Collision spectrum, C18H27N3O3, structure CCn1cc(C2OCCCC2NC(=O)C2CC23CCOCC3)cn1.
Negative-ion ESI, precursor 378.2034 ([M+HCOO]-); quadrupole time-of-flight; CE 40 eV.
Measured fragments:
339.1334[29]
329.1252[37]
230.0938[19] = C12H12N3O2-
192.1025[100] = C11H14NO2-
179.1083[40] = C11H15O2-
163.1066[3]
156.1028[75] = C8H14NO2-
136.0773[43] = C8H10NO-
78.0336[23] = C5H4N-
